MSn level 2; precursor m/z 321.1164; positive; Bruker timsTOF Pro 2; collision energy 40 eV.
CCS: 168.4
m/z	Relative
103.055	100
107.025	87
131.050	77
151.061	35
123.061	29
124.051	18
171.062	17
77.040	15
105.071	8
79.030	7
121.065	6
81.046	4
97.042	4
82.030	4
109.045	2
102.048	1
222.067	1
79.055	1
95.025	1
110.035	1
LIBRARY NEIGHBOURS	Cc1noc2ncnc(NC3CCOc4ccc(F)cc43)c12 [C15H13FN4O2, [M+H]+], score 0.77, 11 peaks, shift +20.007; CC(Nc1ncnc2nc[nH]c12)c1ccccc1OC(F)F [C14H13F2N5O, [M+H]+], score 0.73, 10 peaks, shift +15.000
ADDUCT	[M+H]+
FORMULA	C15H14F2N4O2
PRECURSOR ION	C15H15F2N4O2+
FRAGMENTS	171.062 C9H9F2O+; 151.061 C6H7N4O+
SMILES	Cc1noc2ncnc(NC(C)c3ccccc3OC(F)F)c12
